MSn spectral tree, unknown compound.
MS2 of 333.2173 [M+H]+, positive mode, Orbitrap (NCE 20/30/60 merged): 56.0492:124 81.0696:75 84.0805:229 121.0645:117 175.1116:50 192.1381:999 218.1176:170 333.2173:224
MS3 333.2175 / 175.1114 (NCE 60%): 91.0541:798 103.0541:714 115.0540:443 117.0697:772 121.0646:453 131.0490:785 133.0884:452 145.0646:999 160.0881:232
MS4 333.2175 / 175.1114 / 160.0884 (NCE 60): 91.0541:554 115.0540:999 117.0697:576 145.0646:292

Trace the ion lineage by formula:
C19H29N2O3+, minus C7H14N2O2 gives C12H15O+, minus CH3 gives C11H12O+
Formula: C19H28N2O3
Smiles: COc1cccc(C2CCN(C(=O)NC3CCC(O)CC3)CC2)c1
